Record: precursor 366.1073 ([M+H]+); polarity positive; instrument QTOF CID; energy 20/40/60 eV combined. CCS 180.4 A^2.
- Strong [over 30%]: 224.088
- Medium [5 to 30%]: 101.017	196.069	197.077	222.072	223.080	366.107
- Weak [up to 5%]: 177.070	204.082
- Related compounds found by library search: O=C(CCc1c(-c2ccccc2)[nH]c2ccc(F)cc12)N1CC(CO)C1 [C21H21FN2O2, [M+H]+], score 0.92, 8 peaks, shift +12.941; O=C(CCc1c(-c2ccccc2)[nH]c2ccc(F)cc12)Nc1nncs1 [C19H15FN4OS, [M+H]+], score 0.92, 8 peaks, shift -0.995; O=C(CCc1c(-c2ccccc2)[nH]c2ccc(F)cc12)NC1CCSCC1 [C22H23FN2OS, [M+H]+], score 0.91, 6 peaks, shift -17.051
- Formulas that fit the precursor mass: C20H16FN3OS (+0.6 ppm), C11H16FN5O8 (+4.7 ppm), C15H22F2NO3PS (-7.1 ppm), C9H22ClFN5O5P (-8.5 ppm), C10H22Cl2FN5O4 (-8.9 ppm); 115 CHNOPSFCl formulas within 10 ppm
- Proposed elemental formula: C20H16FN3OS
- Best-matching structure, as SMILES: c1ccc2c(CCC(=O)Nc3nccs3)c(-c3ccc(F)cc3)[nH]c2c1
